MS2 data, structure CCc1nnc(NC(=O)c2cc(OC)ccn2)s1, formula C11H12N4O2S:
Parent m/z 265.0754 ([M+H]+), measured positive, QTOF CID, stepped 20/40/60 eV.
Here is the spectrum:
76.019 2 "C5H2N+"
78.035 4 "C5H4N+"
93.021 18
108.045 100 "C6H6NO+"
110.060 4 "C6H8NO+"
126.055 4
136.040 15 "C7H6NO2+"
265.076 72 "C11H13N4O2S+"
